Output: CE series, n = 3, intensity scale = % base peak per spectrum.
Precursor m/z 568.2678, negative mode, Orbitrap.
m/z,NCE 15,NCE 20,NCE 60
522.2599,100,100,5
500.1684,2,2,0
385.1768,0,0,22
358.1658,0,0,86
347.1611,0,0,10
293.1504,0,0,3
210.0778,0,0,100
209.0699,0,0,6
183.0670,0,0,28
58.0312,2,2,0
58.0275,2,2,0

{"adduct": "[M+HCOO]-", "fragments": "522.2599 C30H32N7O2-, 385.1768 C22H21N6O-, 183.0670 C10H7N4-", "formula": "C30H33N7O2", "smiles": "C=CC(=O)N1CCCC(n2nc(-c3cccc(C(=O)Nc4ccc(C(C)C)c(C)c4)c3)c3c(N)ncnc32)C1", "name": "Discontinued See A191400"}
